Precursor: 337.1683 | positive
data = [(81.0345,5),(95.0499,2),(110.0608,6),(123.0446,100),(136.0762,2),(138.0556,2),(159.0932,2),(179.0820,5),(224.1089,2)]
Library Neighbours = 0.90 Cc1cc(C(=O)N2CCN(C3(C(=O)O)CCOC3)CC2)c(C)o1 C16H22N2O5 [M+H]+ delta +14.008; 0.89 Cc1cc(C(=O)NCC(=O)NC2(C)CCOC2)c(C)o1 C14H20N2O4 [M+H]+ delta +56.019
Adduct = [M+H]+
Formula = C16H21FN4O3
Fragments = 123.0446 C7H7O2+
Groups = amide, pyrrolidine, furan
Smiles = Cc1cc(C(=O)N(C)CC2CC(F)CN2c2nnc(C)o2)c(C)o1
Instrument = Bruker timsTOF Pro 2
Collision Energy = 40 eV
Ccs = 180.6
